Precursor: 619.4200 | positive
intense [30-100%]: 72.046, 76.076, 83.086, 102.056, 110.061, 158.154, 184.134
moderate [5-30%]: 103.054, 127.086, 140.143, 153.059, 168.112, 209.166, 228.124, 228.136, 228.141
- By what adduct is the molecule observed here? [2M+H]+
- Which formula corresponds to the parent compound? C16H27N3O3
- Ion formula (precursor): C32H55N6O6+
- Peak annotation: 184.134 C10H18NO2+, 158.154 C9H20NO+, 102.056 C4H8NO2+, 83.086 C6H11+, 76.076 C3H10NO+
- Suggested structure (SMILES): CCc1noc(C)c1NC(=O)N(CC(C)O)C1CCCCC1
- Name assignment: 1-cyclohexyl-3-(3-ethyl-5-methyl-1,2-oxazol-4-yl)-1-(2-hydroxypropyl)urea
- Instrument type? Bruker timsTOF Pro 2
- Energy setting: 60 eV
- CCS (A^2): 245.1
